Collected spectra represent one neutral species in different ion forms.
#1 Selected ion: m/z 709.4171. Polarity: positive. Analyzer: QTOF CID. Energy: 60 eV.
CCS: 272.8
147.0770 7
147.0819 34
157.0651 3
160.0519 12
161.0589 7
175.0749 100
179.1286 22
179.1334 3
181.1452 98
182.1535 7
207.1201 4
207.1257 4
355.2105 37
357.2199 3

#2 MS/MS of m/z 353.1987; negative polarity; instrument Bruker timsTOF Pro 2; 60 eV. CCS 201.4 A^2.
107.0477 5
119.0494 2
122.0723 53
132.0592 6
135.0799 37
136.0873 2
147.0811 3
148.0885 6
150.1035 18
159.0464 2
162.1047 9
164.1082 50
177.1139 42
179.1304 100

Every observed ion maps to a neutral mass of 354.2049 from 709.4171 as [2M+H]+; 354.2060 from 353.1987 as [M-H]-.
formula	C20H26N4O2
fragments	from the [M-H]- precursor, 179.1304 C9H15N4-; 177.1139 C9H13N4-; 164.1082 C10H14NO-; 135.0799 C9H11O-; 122.0723 C6H8N3-
smiles	CCc1nc(C2CCN(C(=O)C3CC3c3ccc(OC)cc3)CC2)n[nH]1
